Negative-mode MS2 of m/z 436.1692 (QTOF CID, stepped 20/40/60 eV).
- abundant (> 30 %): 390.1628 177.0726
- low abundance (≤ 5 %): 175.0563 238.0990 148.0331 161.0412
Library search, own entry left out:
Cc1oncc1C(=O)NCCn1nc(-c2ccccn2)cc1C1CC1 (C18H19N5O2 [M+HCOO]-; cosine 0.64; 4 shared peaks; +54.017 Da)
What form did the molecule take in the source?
[M+HCOO]-
Formulas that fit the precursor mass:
C13H29ClF2N5O2P (-1.4 ppm), C10H30ClN9OS2 (+1.7 ppm), C17H30ClN3O3S (+3.5 ppm), C23H22FN3O2 (+3.6 ppm); 97 CHNOPSFCl formulas within 10 ppm
What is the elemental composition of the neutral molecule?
C23H22FN3O2
Which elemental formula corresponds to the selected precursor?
C24H23FN3O4-
Annotate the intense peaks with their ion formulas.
390.1628 C23H21FN3O2-, 177.0726 C11H10FO-
Which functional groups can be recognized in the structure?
amide, benzene ring, imidazole, aryl fluoride
Proposed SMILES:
O=C(NCc1cccc(Cn2ccnc2)c1)C1CC12CCOc1ccc(F)cc12
